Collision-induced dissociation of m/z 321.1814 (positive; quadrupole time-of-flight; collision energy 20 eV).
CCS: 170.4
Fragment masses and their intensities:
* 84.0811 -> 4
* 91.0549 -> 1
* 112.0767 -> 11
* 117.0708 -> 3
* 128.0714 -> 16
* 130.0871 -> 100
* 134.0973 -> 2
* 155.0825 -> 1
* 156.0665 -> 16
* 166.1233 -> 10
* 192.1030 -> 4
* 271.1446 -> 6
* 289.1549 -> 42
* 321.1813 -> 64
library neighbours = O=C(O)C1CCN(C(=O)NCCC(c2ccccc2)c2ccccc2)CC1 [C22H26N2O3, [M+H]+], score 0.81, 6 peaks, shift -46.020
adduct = [M+H]+
formula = C17H24N2O4
fragments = 289.1549 C16H21N2O3+, 271.1446 C16H19N2O2+, 166.1233 C10H16NO+, 156.0665 C7H10NO3+, 130.0871 C6H12NO2+, 128.0714 C6H10NO2+, 112.0767 C6H10NO+, 84.0811 C5H10N+
rdbe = 7
smiles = COCC(Cc1ccccc1)NC(=O)N1CCCC(C(=O)O)C1
